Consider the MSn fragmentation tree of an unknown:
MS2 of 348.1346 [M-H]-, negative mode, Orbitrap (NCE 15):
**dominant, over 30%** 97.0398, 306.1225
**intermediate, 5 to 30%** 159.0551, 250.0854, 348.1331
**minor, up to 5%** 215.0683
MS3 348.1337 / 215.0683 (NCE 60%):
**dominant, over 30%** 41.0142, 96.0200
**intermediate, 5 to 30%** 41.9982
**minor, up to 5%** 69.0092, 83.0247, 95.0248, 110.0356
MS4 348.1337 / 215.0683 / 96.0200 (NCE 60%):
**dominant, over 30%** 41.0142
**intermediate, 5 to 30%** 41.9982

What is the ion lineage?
C20H18N3O3-, minus C9H9O gives C11H9N3O2-
FORMULA	C20H19N3O3
SMILES	Cc1cc(NC(=O)C(Cc2ccccc2)NC(=O)c2ccccc2)no1
